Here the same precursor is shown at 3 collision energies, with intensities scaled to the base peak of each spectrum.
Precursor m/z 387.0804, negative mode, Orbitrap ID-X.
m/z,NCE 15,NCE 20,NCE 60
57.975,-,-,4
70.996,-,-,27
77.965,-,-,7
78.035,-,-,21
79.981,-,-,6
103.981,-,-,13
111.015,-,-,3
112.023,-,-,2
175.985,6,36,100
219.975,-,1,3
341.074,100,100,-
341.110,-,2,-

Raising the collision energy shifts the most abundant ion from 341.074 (C13H17N4O3S2-) to 175.985 (C5H6NO2S2-).
1. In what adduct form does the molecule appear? [M+HCOO]-
2. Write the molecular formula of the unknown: C13H18N4O3S2
3. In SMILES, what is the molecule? Cc1cc(S(N)(=O)=O)sc1C(=O)NCCCn1ccnc1C
